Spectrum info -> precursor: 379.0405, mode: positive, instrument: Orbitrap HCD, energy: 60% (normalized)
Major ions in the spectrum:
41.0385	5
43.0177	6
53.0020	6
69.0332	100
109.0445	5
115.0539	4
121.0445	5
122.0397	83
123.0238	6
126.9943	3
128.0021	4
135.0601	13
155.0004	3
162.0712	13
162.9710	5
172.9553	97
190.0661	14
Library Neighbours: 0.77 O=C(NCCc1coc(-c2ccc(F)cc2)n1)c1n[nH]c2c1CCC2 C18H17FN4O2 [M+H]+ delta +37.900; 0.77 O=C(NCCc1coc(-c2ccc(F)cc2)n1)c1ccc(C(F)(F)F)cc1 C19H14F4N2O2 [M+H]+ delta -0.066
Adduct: [M+H]+
Formula: C18H13Cl2FN2O2
Fragments: 190.0661 C11H9FNO+; 172.9553 C7H3Cl2O+; 162.0712 C10H9FN+; 109.0445 C7H6F+; 53.0020 C3HO+; 43.0177 C2H3O+
Diagnostic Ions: 109.0445 = fluorobenzyl
Groups: amide; benzene ring; aryl fluoride; aryl chloride
Name: 2,3-dichloro-N-{2-[2-(4-fluorophenyl)-1,3-oxazol-4-yl]ethyl}benzamide
Smiles: O=C(NCCc1coc(-c2ccc(F)cc2)n1)c1cccc(Cl)c1Cl
